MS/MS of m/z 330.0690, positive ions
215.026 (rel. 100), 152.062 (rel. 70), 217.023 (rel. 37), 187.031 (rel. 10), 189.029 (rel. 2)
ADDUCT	[M+H-NH3]+
NEUTRAL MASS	346.0884
FORMULA	C18H16ClFN2O2
FRAGMENTS	215.026 C13H8ClO+; 187.031 C12H8Cl+
SMILES	NC(=O)C1CC(F)CN1C(=O)c1cc(-c2ccccc2)ccc1Cl
INSTRUMENT	Bruker timsTOF Pro 2
COLLISION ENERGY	40 eV
CCS	180.7
